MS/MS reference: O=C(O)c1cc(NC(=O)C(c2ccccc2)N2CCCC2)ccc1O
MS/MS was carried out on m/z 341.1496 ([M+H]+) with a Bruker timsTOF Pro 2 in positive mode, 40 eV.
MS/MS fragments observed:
DOMINANT, >30%: 160.113 [C11H14N+] | INTERMEDIATE, 5-30%: 252.066 [C15H10NO3+], 224.071 [C14H10NO2+], 208.076 [C14H10NO+], 196.076 [C13H10NO+] | MINOR, <5%: 209.060 [C14H9O2+], 181.065, 180.081 [C13H10N+], 168.082 [C12H10N+], 148.040 [C8H6NO2+], 91.055 [C7H7+], 72.082 [C4H10N+]
Ion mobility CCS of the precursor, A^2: 187.9
